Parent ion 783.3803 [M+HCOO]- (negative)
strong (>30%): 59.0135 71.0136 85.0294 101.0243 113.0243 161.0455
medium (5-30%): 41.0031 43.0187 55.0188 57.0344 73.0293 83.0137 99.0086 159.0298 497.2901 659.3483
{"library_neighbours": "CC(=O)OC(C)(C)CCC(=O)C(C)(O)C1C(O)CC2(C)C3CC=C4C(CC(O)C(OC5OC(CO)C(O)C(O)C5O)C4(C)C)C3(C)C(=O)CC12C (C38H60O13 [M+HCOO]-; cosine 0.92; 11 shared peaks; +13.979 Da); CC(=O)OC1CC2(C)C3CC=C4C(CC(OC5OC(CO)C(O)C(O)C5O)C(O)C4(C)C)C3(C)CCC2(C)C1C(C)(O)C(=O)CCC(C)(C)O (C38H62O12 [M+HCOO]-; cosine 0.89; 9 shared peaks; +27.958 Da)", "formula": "C38H58O14", "fragments": "161.0455 C6H9O5-; 101.0243 C4H5O3-; 85.0294 C4H5O2-; 71.0136 C3H3O2-; 59.0135 C2H3O2-", "np_class": "Terpenoids / Steroids", "smiles": "COC1CC(OC2CCC3(C)C(CCC4C3CCC3(C)C(C5=CC(=O)OC5)C(OC(C)=O)CC43O)C2)OC(C)C1OC1OC(CO)C(O)C(O)C1O", "name": "Urechitoxin", "instrument": "Orbitrap ID-X, MSn scans merged into one pseudo-MS2", "collision_energy": "stepped or merged NCE 20/30/40/60"}
